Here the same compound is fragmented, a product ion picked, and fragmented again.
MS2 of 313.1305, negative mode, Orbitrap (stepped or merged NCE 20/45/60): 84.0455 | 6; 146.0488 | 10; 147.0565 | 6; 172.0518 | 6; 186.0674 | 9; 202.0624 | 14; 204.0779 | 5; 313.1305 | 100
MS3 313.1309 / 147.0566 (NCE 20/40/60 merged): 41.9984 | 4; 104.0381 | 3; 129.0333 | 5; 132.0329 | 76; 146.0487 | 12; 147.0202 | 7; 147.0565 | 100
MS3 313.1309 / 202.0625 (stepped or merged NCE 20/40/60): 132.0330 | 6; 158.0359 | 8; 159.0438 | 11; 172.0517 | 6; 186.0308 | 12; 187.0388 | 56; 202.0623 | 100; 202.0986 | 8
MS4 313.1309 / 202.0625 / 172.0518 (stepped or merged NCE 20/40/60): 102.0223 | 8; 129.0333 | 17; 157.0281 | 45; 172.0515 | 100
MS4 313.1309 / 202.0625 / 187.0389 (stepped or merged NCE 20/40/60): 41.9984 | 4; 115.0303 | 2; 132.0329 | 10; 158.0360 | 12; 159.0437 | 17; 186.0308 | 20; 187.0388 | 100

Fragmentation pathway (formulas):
C16H17N4O3-, minus C8H10N2O2 gives C8H7N2O-
C16H17N4O3-, minus C6H9NO gives C10H8N3O2-, minus CH2O gives C9H6N3O-
C16H17N4O3-, minus C6H9NO gives C10H8N3O2-, minus CH3 gives C9H5N3O2-
1. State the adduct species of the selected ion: [M-H]-
2. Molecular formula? C16H18N4O3
3. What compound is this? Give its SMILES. CCc1nocc1CN(C)C(=O)c1ccc2[nH]c(=O)n(C)c2c1
